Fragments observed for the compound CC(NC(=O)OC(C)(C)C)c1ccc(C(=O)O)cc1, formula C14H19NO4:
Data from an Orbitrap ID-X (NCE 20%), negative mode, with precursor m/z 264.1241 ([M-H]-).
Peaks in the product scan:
[121.0284 29] / [126.0351 39] / [144.0457 112] / [146.0603 194] / [164.0707 116] / [208.0604 229] / [220.1334 102] / [244.0983 36] / [264.1229 999]
